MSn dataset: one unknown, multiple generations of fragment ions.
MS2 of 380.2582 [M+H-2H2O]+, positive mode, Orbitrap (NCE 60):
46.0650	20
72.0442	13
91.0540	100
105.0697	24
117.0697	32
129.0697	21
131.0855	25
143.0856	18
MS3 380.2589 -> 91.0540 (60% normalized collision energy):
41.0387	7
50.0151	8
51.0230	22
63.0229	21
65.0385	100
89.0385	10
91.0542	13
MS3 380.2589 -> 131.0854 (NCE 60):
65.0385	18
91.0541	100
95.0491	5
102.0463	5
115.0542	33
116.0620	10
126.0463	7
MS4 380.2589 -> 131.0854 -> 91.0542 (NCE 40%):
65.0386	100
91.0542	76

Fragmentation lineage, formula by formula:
C25H34NO2+ -(C18H27NO2)-> C7H7+
C25H34NO2+ -(C15H23NO2)-> C10H11+ -(C3H4)-> C7H7+
FORMULA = C25H37NO4
SMILES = CCNC(=O)CCCC=CCC1C(O)CC(O)C1C=CC(O)CCc1ccccc1
NAME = Bimatoprost
